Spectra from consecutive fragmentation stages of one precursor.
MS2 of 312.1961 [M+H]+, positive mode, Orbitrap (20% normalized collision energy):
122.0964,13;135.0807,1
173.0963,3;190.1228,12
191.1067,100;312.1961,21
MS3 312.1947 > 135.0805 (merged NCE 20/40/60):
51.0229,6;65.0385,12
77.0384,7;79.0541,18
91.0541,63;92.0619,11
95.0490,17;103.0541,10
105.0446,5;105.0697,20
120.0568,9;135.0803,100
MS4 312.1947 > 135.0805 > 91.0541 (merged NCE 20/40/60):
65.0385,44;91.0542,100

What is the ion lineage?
C20H26NO2+ -(C11H15NO)-> C9H11O+ -(C2H4O)-> C7H7+
Elemental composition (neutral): C20H25NO2. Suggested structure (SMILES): C(=O)(CCCc1ccc(OC)c(C)c1)Nc1cc(C)ccc1C.
